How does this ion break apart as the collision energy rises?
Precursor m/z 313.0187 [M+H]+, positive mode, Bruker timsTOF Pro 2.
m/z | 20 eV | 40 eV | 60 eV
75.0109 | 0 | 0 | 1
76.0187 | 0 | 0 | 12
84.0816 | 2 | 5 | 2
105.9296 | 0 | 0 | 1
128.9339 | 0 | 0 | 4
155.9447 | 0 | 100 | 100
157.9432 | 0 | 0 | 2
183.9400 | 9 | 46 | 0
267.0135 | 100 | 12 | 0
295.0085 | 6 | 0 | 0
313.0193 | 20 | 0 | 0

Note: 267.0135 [C11H12BrN2O+] is the top peak at low CE, replaced by 155.9447 [C5H3BrN+] once the energy is high.
{"fragments": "267.0135 C11H12BrN2O+; 183.9400 C6H3BrNO+; 155.9447 C5H3BrN+; 76.0187 C5H2N+", "formula": "C12H13BrN2O3", "smiles": "c1(C(=O)N2CCCCC2C(=O)O)ccc(Br)cn1"}
